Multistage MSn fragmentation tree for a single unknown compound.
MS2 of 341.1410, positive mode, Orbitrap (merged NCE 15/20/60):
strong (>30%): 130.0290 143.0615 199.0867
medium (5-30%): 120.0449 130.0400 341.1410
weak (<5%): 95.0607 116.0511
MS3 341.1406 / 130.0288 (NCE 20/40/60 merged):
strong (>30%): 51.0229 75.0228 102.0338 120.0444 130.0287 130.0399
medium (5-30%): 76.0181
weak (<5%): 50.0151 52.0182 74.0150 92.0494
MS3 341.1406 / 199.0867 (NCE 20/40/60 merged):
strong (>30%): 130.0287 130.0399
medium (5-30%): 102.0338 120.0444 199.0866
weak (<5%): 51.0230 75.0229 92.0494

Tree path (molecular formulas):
C18H18FN4O2+, minus C10H14FN3O gives C8H4NO+
C18H18FN4O2+, minus C6H7FN2O gives C12H11N2O+
Question: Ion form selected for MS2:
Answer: [M+H]+
Question: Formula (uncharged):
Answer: C18H17FN4O2
Question: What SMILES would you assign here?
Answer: CCc1ncnc(OC2CCN(C(=O)c3cccc(C#N)c3)C2)c1F
